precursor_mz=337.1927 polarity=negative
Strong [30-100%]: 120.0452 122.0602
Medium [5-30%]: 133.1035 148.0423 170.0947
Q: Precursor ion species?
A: [M-H]-
Q: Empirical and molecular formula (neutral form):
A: C21H26N2O2
Q: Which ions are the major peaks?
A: 133.1035 C10H13-, 122.0602 C7H8NO-, 120.0452 C7H6NO-
Q: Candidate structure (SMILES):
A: CC(C)c1ccc2c(c1)C(NC(=O)CCc1ccc(=O)[nH]c1)CCC2
Q: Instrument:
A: Bruker timsTOF Pro 2
Q: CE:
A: 60 eV
Q: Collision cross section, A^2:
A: 185.5
